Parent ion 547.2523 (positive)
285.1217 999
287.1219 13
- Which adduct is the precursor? [2M+Na]+
- Write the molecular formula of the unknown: C14H18N2O3
- Give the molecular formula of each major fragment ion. 285.1217 C14H18N2NaO3+
- Instrument: Bruker timsTOF Pro 2
- Which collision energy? 20 eV
- Collision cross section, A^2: 225.4
